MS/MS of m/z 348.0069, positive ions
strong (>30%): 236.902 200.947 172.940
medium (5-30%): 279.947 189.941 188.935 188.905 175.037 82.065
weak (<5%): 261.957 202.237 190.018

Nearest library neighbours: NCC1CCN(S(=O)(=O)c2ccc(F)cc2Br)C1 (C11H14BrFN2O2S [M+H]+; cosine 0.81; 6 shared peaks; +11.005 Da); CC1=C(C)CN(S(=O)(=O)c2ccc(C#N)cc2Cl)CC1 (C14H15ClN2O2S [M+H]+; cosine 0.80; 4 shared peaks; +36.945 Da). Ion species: [M+H-H2O]+. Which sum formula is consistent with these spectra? C13H17BrFNO3S. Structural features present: alcohol; sulfonamide; benzene ring; piperidine; aryl fluoride; aryl bromide. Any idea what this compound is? 1-(5-bromo-2-fluorobenzenesulfonyl)-4-ethylpiperidin-4-ol. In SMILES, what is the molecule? CCC1(O)CCN(S(=O)(=O)c2cc(Br)ccc2F)CC1. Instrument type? Bruker timsTOF Pro 2. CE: 40 eV. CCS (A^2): 162.3.
